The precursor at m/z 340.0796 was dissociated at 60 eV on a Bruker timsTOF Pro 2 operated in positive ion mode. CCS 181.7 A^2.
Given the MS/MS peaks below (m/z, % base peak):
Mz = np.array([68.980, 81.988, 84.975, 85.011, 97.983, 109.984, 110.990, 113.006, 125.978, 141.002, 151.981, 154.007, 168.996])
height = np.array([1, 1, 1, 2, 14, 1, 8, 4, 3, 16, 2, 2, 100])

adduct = [M+H]+
formula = C14H17N3O3S2
smiles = CCC(CC)c1nnc(NC(=O)c2ccc(C(=O)OC)s2)s1
